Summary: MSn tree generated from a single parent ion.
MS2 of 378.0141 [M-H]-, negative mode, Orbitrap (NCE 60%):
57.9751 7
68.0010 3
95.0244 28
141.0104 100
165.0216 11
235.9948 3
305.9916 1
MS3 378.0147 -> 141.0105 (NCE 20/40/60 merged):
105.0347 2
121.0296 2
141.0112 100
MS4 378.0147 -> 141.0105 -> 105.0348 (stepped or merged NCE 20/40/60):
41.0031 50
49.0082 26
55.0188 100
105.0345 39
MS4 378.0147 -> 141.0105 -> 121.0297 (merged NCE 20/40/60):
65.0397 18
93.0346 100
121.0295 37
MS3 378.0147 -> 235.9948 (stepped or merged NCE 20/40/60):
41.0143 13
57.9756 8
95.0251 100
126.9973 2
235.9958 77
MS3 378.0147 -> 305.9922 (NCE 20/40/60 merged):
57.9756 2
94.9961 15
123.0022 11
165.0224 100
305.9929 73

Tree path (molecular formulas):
C16H13ClN3O2S2- -(C9H7N3OS2)-> C7H6ClO- -(ClH)-> C7H5O-
C16H13ClN3O2S2- -(C3H4O2)-> C13H9ClN3S2-
Formula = C16H14ClN3O2S2
Smiles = Cc1cc(Cl)ccc1OC(C)C(=O)Nc1nnc(-c2cccs2)s1
